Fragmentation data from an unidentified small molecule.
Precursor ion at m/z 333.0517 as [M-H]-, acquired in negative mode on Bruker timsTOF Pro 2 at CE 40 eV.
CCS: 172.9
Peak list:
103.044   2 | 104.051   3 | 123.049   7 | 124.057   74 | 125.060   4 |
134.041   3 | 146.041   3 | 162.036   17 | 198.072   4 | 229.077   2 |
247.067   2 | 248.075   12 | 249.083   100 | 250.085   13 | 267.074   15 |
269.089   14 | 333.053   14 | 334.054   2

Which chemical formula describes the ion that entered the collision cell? C16H11F2N2O2S-
Q: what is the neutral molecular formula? C16H12F2N2O2S
Annotation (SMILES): Cc1ccc(NS(=O)(=O)c2cnc3ccc(F)cc3c2)c(F)c1
Which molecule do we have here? 6-fluoro-N-(2-fluoro-4-methylphenyl)quinoline-3-sulfonamide
